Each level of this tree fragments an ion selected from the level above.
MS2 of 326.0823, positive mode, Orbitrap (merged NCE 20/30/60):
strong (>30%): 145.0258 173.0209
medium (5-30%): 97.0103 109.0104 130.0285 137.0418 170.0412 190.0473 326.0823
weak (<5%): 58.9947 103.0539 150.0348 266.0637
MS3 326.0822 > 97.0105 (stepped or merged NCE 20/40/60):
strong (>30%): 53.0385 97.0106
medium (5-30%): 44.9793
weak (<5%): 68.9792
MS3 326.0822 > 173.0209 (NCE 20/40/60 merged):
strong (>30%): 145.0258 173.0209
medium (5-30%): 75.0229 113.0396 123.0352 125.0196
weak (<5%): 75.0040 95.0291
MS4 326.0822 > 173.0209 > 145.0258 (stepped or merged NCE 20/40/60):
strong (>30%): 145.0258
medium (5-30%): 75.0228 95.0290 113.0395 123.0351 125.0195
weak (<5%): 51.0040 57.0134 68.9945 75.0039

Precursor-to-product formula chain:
C16H15F3NOS+ -(C11H10F3NO)-> C5H5S+
C16H15F3NOS+ -(C8H11NS)-> C8H4F3O+ -(CO)-> C7H4F3+
ADDUCT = [M+H]+
FORMULA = C16H14F3NOS
SMILES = O=C(NCC1(c2cccs2)CC1)c1ccccc1C(F)(F)F
